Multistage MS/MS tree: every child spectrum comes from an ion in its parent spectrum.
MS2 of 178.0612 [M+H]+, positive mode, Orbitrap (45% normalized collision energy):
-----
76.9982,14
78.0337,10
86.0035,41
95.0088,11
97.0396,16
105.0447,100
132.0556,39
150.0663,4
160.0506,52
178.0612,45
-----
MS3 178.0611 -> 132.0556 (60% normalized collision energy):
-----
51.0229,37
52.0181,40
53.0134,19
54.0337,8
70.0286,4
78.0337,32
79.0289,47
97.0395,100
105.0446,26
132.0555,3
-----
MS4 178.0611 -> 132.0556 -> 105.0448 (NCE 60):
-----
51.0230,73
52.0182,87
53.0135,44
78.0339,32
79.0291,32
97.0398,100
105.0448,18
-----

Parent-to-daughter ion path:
C8H8N3O2+ -(CH2O2)-> C7H6N3+ -(CHN)-> C6H5N2+
Question: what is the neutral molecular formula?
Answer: C8H7N3O2
Question: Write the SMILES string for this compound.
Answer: O=C(O)c1c(C)nn2cccnc12
